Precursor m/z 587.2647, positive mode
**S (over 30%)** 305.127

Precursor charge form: [2M+Na]+. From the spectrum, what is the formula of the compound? C14H19FN2O3. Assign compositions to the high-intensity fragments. 305.127 C14H19FN2NaO3+. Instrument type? Bruker timsTOF Pro 2. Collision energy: 20/40/60 eV combined. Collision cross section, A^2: 240.0.
